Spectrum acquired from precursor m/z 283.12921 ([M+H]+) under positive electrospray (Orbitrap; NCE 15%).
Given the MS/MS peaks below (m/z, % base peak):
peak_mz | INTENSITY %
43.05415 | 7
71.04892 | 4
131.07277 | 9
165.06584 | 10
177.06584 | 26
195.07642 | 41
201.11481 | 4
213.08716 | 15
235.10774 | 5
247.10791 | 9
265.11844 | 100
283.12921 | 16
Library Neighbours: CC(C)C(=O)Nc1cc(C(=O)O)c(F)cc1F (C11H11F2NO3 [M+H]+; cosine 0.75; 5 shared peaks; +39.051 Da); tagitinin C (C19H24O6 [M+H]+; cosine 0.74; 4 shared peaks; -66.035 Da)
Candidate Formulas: C13H24ClFOS (-0.4 ppm), C13H18N2O5 (+1.3 ppm), C14H22N2S2 (-1.8 ppm), C11H20F2N2O2S (+2.0 ppm), C11H23O6P (-4.6 ppm); 13 CHNOPSFCl formulas within 5 ppm
Formula: C13H18N2O5
Precursor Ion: C13H19N2O5+
Fragments: 265.11844 C13H17N2O4+, 213.08716 C9H13N2O4+, 195.07642 C9H11N2O3+, 177.06584 C9H9N2O2+, 165.06584 C8H9N2O2+
Neutral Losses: H2O (water) to 265.11844
Class: Benzenoids > Benzene and substituted derivatives
Name: Corynecin III
Smiles: CC(C)C(=O)NC(CO)C(O)c1ccc([N+](=O)[O-])cc1
